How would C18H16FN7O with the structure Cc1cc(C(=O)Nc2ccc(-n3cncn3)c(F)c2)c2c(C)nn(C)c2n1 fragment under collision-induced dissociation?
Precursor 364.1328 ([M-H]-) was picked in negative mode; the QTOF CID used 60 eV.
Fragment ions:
DOMINANT	128.0253 / 145.0644 / 161.0152 / 176.0266
INTERMEDIATE	101.0139 / 113.0147 / 117.0455 / 160.0873
